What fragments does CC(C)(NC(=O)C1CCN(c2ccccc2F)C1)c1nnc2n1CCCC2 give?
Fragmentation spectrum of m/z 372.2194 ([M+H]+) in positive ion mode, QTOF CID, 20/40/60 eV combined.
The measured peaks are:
**STRONG (over 30%)** 124.0876 164.0878 164.1190 372.2202
**MEDIUM (5 to 30%)** 122.0407 181.1457 192.0831 249.1404
